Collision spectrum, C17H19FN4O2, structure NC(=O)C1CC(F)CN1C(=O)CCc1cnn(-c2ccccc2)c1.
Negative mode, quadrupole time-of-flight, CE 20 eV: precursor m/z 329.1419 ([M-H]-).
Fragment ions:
309.136:100 111.056:21 214.098:16 197.073:6 143.062:3 111.060:3
CCS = 176.0
